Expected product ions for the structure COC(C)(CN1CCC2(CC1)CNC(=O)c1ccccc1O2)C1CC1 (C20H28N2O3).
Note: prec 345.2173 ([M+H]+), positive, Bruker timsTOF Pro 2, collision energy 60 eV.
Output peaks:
136.112 19 C9H14N+
135.104 18 C9H13N+
134.097 20 C9H12N+
121.029 100 C7H5O2+
120.081 19 C8H10N+
108.081 20 C7H10N+
96.081 61 C6H10N+
94.065 46 C6H8N+
82.065 36 C5H8N+
80.051 16 C5H6N+
79.054 32 C6H7+
77.039 19 C6H5+
